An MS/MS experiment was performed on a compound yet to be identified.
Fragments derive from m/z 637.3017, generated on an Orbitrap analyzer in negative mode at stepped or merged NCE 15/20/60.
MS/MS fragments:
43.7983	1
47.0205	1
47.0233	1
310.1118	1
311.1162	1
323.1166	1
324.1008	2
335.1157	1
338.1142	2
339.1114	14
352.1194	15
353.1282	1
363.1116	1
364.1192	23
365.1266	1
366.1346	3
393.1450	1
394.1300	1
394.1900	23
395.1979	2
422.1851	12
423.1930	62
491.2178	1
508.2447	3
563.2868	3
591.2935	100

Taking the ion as [M+HCOO]-, the neutral mass is 637.3017 - 44.9982 = 592.3035 Da.
201 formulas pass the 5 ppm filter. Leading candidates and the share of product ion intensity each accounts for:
C30H49N4O2PS2 +0.1 ppm, 98%
C37H41FN4S -0.2 ppm, 97%
C32H36N10O2 +2.1 ppm, 99%
The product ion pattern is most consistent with C32H36N10O2 (mass error +2.1 ppm, RDBE 20).
What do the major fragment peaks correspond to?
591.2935 C32H35N10O2-, loss of formic acid from the adduct (CH2O2)
423.1930 C25H23N6O-, loss of C8H14N4O3
364.1192 C22H14N5O-, loss of C11H23N5O3
352.1194 C21H14N5O-, loss of C12H23N5O3
Compound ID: Targapremir-210; molecular formula C32H36N10O2; SMILES CN1CCN(c2ccc3nc(-c4ccc5nc(-c6cccc(OCCCC(=O)NCCCN=[N+]=[N-])c6)[nH]c5c4)[nH]c3c2)CC1
A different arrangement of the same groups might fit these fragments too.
